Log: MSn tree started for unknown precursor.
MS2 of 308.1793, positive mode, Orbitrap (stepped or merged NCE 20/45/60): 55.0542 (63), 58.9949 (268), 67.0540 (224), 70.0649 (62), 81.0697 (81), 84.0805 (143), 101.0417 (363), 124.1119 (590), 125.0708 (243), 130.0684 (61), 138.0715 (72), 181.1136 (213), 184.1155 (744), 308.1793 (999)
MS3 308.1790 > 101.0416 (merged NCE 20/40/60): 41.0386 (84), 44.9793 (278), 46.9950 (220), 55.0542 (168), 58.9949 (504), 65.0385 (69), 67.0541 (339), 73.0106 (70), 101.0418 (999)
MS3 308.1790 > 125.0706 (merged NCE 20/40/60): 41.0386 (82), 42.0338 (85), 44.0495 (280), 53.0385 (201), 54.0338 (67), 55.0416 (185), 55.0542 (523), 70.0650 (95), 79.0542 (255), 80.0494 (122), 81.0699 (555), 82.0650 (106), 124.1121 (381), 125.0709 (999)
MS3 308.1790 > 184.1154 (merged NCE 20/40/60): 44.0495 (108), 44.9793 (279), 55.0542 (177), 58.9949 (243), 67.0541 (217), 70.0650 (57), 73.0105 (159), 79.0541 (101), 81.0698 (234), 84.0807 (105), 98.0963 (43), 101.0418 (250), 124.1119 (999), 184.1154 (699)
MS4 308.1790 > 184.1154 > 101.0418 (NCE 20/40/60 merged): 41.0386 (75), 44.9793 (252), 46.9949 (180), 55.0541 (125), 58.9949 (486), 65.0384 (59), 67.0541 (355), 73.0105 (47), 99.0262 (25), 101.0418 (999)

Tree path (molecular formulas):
C16H26N3OS+ -(C11H17N3O)-> C5H9S+
C16H26N3OS+ -(C10H17NS)-> C6H9N2O+
C16H26N3OS+ -(C6H8N2O)-> C10H18NS+ -(C5H9N)-> C5H9S+
Adduct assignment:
[M+H]+
Deduce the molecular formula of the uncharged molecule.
C16H25N3OS
Please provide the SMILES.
CCc1cnc(OC2CCN(C3CCSCC3)CC2)nc1
